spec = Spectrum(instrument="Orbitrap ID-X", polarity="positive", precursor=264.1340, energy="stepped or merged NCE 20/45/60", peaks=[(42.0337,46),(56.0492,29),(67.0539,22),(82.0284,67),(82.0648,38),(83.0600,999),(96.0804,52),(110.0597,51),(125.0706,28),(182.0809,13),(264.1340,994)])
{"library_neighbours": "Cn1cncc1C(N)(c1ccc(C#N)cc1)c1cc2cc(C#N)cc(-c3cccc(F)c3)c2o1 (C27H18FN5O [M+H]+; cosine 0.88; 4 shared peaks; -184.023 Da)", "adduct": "[M+H]+", "neutral_mass": "263.1270", "formula": "C13H17N3O3", "fragments": "110.0597 C6H8NO+; 96.0804 C6H10N+; 83.0600 C4H7N2+; 82.0284 C4H4NO+; 42.0337 C2H4N+", "smiles": "Cn1cncc1C1C(C(=O)O)CCC(=O)N1C1CC1"}
